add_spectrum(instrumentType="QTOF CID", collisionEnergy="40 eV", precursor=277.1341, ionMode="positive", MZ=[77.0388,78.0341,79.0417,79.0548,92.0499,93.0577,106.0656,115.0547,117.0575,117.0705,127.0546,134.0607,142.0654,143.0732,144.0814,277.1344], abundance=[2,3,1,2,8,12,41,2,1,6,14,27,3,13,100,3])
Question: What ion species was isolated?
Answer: [M+H]+
Question: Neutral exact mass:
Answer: 276.1263
Question: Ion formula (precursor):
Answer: C18H17N2O+
Question: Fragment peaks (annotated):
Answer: 144.0814 C10H10N+; 134.0607 C8H8NO+; 106.0656 C7H8N+
Question: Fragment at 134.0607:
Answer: C8H8NO+
Question: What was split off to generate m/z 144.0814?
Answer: C8H7NO
Question: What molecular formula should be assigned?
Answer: C18H16N2O
Question: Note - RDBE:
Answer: 12
Question: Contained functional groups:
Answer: amide, benzene ring, pyridine
Question: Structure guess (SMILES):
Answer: O=C(CCc1cccnc1)Nc1cccc2ccccc12
